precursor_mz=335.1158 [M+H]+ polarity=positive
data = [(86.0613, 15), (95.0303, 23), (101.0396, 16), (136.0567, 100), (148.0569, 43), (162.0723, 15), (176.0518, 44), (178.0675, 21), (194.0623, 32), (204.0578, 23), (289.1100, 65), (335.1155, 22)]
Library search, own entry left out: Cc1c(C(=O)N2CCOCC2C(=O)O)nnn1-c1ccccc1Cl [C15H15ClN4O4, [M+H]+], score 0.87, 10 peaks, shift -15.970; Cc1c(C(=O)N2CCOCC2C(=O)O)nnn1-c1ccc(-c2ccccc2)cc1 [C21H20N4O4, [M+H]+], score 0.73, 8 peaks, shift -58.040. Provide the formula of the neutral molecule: C15H15FN4O4. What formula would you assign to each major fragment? 289.1100 C14H14FN4O2+, 204.0578 C10H7FN3O+, 95.0303 C6H4F+, 86.0613 C4H8NO+. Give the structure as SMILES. Cc1c(C(=O)N2CCOCC2C(=O)O)nnn1-c1ccc(F)cc1. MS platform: Bruker timsTOF Pro 2. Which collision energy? stepped 20/40/60 eV. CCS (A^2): 175.6.
